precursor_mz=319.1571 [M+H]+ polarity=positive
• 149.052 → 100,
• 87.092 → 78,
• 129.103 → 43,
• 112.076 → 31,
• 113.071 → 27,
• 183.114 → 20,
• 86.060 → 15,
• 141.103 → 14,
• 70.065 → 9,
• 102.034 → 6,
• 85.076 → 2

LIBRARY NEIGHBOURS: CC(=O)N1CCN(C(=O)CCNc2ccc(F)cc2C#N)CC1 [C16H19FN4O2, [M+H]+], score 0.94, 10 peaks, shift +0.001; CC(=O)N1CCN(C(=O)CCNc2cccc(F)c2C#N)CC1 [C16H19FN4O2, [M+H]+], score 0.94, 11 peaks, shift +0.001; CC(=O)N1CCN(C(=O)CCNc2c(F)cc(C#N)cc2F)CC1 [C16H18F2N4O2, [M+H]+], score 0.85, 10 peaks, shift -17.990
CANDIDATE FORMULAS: C18H23ClN2O (-0.2 ppm), C16H19FN4O2 (+1.9 ppm), C11H20ClFN8 (+4.6 ppm), C11H19F5N4O (+6.0 ppm); 37 CHNOPSFCl formulas within 10 ppm
FORMULA: C16H19FN4O2
FRAGMENTS: 149.052 C8H6FN2+; 129.103 C6H13N2O+; 87.092 C4H11N2+
SMILES: N(CCC(=O)N1CCN(C(C)=O)CC1)c1ccc(C#N)cc1F
NAME: 4-{[3-(4-acetylpiperazin-1-yl)-3-oxopropyl]amino}-3-fluorobenzonitrile
INSTRUMENT: Bruker timsTOF Pro 2
COLLISION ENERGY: 40 eV
CCS: 171.2
